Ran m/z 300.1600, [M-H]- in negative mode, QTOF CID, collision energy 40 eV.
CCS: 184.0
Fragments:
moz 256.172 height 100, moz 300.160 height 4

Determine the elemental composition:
C18H23NO3
List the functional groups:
carboxylic acid, amide, benzene ring, pyrrolidine
Annotation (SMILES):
CC1(C)CN(C(=O)Cc2ccc(C(=O)O)cc2)C2CCCC21
